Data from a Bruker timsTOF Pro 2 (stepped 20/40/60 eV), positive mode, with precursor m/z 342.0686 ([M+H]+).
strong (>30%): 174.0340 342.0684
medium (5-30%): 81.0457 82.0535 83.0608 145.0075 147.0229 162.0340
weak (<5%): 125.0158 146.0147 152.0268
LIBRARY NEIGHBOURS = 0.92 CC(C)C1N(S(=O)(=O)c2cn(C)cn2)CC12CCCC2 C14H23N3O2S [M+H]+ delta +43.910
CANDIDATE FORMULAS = C10H19Cl2F2NO5 (+1.4 ppm), C21H12NO2P (+2.2 ppm), C14H16ClN3O3S (+3.6 ppm); 104 CHNOPSFCl formulas within 10 ppm
FORMULA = C14H16ClN3O3S
FRAGMENTS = 145.0075 C4H5N2O2S+; 125.0158 C7H6Cl+; 83.0608 C4H7N2+; 82.0535 C4H6N2+; 81.0457 C4H5N2+
SMILES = c1cc(C2C(O)CCN2S(=O)(=O)c2cn(C)cn2)ccc1Cl
